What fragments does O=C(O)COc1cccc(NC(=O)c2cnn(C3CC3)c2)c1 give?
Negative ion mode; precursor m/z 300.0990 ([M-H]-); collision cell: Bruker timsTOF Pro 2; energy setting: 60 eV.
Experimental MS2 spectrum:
(66.0350 3)|(67.0192 4)|(67.0303 2) C3H3N2-|(91.0196 6) C6H3O-|(107.0379 8) C6H5NO-|(107.0612 5) C6H7N2-|(108.0460 100) C6H6NO-|(132.0448 2) C8H6NO-|(134.0249 45) C7H4NO2-|(185.0353 6) C10H5N2O2-|(200.0457 2) C10H6N3O2-
